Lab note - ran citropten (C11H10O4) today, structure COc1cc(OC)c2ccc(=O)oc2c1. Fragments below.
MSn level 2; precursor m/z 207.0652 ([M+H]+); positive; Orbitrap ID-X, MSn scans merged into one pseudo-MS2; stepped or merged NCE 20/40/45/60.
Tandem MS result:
MZ | int [%] | annotation
:--- | :--- | :---
65.0385 | 11 | 
78.0463 | 8 | 
91.0540 | 13 | 
121.0283 | 7 | 
121.0647 | 12 | 
149.0231 | 20 | C8H5O3+
151.0752 | 10 | 
163.0389 | 13 | C9H7O3+
163.0753 | 9 | C10H11O2+
164.0467 | 26 | C9H8O3+
192.0416 | 19 | C10H8O4+
207.0653 | 100 | C11H11O4+
